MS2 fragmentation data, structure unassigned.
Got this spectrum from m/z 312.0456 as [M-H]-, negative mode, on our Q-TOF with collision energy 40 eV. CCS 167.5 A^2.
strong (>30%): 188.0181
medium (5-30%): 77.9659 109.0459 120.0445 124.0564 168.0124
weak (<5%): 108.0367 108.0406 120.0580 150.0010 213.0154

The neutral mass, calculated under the [M-H]- assumption, is 312.0456 + 1.0073 = 313.0529 Da.
Only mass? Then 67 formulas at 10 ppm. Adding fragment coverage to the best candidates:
C11H14ClF2NO5 +0.1 ppm, 100%
C12H12FN3O4S -1.2 ppm, 100%
C15H11N3O3S +2.4 ppm, 100%
Explained-intensity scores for C12H12FN3O4S and C15H11N3O3S are indistinguishable; the molecular formula is C12H12FN3O4S (-1.2 ppm, RDBE 8).
Annotated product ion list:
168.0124 C7H6NO2S-, loss of C5H5FN2O2
109.0459 C7H6F-, loss of C5H5N3O4S
77.9659 NO2S-, loss of C12H11FN2O2
Product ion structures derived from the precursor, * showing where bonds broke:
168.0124 *NS(=O)(=O)c1cccc(C)c1*
109.0459 *c1cccc(C)c1F
77.9659 *NS(*)(=O)=O
With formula C12H12FN3O4S, the structure that explains the spectrum is Cc1cccc(S(=O)(=O)Nc2cc(C(=O)O)n(C)n2)c1F.
